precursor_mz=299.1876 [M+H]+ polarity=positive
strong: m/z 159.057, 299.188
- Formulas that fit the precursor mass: C15H27N2O2P (-2.3 ppm), C17H22N4O (+3.2 ppm), C12H28FN2O3P (-6.2 ppm), C16H26O5 (+7.7 ppm), C14H28F2O2S (+8.4 ppm); 16 CHNOPSFCl formulas within 10 ppm
- Candidate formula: C17H22N4O
- Output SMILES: Cn1cnc2cc(C(=O)N3CCN4CCCCC4C3)ccc21
- Instrument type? Bruker timsTOF Pro 2
- CE: 20 eV
- CCS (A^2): 177.5
